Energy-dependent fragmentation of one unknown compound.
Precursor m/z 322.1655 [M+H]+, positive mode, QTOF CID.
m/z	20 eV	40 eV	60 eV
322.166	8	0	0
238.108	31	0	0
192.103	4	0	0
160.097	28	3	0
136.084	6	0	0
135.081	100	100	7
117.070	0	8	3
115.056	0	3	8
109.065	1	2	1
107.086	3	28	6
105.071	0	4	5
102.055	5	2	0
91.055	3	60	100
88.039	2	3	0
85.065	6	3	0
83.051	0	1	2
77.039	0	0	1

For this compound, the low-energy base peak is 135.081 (C9H11O+) and the high-energy base peak is 91.055 (C7H7+).
Provide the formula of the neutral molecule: C17H23NO5. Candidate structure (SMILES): c1cc(C)cc(OC(C)C(=O)N(CC(=O)O)C2CCOCC2)c1.
